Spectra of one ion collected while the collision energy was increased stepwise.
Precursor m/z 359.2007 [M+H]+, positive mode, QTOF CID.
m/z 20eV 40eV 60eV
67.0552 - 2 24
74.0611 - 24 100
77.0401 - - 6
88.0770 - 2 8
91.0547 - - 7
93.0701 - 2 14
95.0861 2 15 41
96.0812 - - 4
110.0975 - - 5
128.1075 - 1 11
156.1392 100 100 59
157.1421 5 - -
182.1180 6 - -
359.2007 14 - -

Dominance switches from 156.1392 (C9H18NO+) to 74.0611 (C3H8NO+) across the collision energy range.
Q: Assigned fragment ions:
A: 156.1392 C9H18NO+, 128.1075 C7H14NO+, 95.0861 C7H11+, 93.0701 C7H9+, 74.0611 C3H8NO+, 67.0552 C5H7+
Q: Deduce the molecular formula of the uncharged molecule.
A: C17H30N2O4S
Q: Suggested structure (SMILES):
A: O=S1(=O)CCC(CCNC(=O)N2CCOCC(C3CCC3)C2)CC1
